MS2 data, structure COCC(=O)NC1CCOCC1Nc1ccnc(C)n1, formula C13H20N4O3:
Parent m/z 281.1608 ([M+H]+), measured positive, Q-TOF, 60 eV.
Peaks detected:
Intense, 30-100%: [93.0454 [C5H5N2+], 95.0607 [C5H7N2+], 110.0722 [C5H8N3+], 122.0723 [C6H8N3+], 136.0873 [C7H10N3+]]
Moderate, 5-30%: [68.0500 [C4H6N+], 69.0452, 70.0650 [C4H8N+], 78.0347 [C5H4N+], 81.0456 [C4H5N2+], 82.0647 [C5H8N+], 83.0494 [C5H7O+], 94.0533 [C5H6N2+], 94.0659 [C6H8N+], 109.0763 [C6H9N2+], 123.0800, 133.0773 [C8H9N2+], 134.0721 [C7H8N3+], 160.0875 [C9H10N3+], 164.0837 [C8H10N3O+]]
